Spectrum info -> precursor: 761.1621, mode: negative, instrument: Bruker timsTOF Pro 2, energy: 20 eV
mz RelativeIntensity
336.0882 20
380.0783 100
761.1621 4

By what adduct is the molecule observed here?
[2M-H]-
Monoisotopic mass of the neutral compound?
381.0858
What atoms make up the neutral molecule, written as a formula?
C15H18F3NO5S
